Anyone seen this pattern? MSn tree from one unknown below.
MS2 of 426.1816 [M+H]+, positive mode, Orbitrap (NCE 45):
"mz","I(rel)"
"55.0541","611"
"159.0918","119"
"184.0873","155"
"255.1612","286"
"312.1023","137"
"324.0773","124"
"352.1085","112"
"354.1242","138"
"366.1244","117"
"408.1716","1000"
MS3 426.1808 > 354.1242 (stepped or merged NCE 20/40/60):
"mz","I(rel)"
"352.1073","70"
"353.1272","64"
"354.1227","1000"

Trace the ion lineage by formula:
C21H25ClN7O+ -(C4H8O)-> C17H17ClN7+
What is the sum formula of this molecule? C21H24ClN7O. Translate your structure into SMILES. CC(C)(O)CNc1ncc(-c2ccnc(Nc3ccnc(Cl)c3)n2)c(CC2CC2)n1. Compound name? Vps34-IN-1.
